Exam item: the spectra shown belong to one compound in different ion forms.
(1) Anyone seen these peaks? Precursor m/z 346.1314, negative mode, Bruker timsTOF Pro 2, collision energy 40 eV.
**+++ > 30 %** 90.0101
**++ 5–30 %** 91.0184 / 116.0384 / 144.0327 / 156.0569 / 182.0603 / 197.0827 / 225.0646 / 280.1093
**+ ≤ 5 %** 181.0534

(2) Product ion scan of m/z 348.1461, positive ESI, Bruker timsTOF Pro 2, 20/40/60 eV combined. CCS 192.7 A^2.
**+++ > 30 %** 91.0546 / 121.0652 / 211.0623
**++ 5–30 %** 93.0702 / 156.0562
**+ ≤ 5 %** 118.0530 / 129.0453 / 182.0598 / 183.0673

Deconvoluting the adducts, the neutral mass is 347.1387 from 346.1314 as [M-H]-; 347.1388 from 348.1461 as [M+H]+.
formula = C19H17N5O2
fragments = from the [M-H]- precursor, 197.0827 C11H9N4-; 156.0569 C9H6N3-; 91.0184 C6H3O-; 90.0101 C4N3-
smiles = COc1ccccc1CNC(=O)c1ccc(-n2ncc(C#N)c2N)cc1
